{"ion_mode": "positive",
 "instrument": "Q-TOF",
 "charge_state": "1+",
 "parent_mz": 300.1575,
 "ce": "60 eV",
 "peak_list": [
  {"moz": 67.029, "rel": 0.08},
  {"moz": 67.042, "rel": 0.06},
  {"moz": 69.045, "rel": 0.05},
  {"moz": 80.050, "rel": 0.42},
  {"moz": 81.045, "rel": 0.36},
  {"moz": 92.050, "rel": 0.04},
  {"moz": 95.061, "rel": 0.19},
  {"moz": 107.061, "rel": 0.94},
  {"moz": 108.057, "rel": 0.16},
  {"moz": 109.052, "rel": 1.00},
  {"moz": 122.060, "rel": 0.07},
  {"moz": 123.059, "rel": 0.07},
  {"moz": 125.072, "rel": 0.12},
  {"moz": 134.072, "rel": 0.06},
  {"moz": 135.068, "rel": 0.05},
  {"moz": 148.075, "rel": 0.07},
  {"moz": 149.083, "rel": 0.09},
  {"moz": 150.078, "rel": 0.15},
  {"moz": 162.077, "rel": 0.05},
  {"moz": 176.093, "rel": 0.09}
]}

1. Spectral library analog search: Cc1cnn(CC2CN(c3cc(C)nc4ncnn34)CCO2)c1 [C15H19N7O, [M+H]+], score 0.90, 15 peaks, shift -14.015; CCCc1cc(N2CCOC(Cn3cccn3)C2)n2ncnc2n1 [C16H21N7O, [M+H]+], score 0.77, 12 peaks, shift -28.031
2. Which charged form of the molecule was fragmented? [M+H]+
3. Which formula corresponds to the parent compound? C14H17N7O
4. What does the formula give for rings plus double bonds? 10
5. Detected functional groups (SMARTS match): morpholine; pyrazole; pyrimidine
6. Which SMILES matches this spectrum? Cc1cc(N2CCOC(Cn3cccn3)C2)n2ncnc2n1
